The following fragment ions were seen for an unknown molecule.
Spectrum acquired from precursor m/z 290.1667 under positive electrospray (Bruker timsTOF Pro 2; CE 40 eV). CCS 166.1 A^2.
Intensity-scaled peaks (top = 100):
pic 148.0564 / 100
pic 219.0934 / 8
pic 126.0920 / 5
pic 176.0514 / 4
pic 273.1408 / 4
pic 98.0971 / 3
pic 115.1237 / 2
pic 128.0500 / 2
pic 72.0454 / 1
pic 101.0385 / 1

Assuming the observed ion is [M+H]+, M is 290.1667 - 1.0073 = 289.1594 Da.
Elemental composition C16H20FN3O (+1.3 ppm, RDBE 8), picked from 12 formulas within 10 ppm.
MS2 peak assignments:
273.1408 C16H18FN2O+, loss of ammonia (H3N)
219.0934 C12H12FN2O+, loss of C4H9N
176.0514 C10H7FNO+, loss of C6H14N2
148.0564 C9H7FN+, loss of C7H14N2O
126.0920 C7H12NO+, loss of C9H9FN2
Verdict: CC1(C)CNCCN1C(=O)Cc1c[nH]c2cc(F)ccc12 (formula C16H20FN3O).
